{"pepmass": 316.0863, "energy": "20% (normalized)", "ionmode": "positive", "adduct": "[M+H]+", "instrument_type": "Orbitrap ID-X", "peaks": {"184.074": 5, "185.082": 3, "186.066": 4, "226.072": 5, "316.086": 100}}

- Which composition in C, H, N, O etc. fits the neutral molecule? C14H13N5O2S
- Assign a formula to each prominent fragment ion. 226.072 C11H8N5O+, 185.082 C10H9N4+, 184.074 C10H8N4+
- Ring/double-bond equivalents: 11
- Which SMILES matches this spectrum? CC(=O)CSc1nnc(-c2cnn(-c3ccccc3)c2N)o1
